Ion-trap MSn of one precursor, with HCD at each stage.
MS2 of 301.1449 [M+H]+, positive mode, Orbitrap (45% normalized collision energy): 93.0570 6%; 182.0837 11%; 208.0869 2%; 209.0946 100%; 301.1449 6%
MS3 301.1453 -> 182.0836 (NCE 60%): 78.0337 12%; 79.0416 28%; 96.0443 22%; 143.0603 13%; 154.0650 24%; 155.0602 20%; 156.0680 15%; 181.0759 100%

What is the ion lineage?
C19H17N4+ -(C7H7N2)-> C12H10N2+
Q: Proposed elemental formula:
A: C19H16N4
Q: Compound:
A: 4-{imidazo[1,2-a]pyridin-2-yl}-N-[(pyridin-3-yl)methyl]aniline
Q: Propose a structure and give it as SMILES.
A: c1cncc(CNc2ccc(-c3cn4ccccc4n3)cc2)c1
